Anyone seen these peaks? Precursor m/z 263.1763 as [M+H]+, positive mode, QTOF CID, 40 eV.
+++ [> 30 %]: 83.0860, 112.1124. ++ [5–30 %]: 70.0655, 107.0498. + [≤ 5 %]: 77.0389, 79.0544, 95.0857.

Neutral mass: 262.1681. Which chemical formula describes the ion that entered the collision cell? C15H23N2O2+. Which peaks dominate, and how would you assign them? 112.1124 C7H14N+; 83.0860 C6H11+; 70.0655 C4H8N+. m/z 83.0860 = C6H11+. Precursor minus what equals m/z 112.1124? C8H9NO2. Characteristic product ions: 77.0389 = phenyl. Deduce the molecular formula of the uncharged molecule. C15H22N2O2. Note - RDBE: 6. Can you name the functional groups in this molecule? amide; secondary amine; benzene ring; piperidine. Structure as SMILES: CC1(C)CNCCC1NC(=O)COc1ccccc1. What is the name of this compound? N-(3,3-dimethylpiperidin-4-yl)-2-phenoxyacetamide.
